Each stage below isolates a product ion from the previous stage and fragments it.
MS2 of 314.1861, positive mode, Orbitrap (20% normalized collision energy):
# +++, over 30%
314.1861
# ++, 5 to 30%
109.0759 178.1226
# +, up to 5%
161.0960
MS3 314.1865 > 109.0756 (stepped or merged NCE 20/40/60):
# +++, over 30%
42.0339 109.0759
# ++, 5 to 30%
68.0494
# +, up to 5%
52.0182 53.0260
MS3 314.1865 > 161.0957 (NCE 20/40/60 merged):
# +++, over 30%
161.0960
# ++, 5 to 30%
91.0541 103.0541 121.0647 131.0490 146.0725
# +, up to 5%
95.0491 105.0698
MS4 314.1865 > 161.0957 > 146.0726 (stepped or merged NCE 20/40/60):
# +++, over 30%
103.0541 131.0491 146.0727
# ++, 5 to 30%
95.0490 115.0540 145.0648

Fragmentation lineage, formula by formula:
C18H24N3O2+ -(C12H15NO2)-> C6H9N2+
C18H24N3O2+ -(C7H11N3O)-> C11H13O+ -(CH3)-> C10H10O+
ADDUCT	[M+H]+
FORMULA	C18H23N3O2
SMILES	COc1ccc(C2CCN(C(=O)Cc3c(C)n[nH]c3C)C2)cc1
